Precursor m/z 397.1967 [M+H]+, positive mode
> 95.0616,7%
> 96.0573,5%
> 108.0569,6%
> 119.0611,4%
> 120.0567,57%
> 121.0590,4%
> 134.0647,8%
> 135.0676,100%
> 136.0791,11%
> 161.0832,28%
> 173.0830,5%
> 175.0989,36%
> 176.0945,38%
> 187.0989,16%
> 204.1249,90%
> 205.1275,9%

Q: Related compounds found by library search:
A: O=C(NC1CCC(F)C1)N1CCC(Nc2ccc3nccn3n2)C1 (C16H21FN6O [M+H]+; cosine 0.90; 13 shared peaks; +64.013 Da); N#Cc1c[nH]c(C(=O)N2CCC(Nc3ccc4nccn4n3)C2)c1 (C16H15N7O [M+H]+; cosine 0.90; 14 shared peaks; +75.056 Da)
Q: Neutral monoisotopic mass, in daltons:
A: 396.1885
Q: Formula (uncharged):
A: C18H23F3N6O
Q: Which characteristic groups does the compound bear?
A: urea; pyrrolidine; imidazole; trifluoromethyl
Q: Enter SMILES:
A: O=C(NC(C1CCCC1)C(F)(F)F)N1CCC(Nc2ccc3nccn3n2)C1
Q: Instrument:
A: Bruker timsTOF Pro 2
Q: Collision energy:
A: 60 eV
Q: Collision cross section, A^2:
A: 195.3
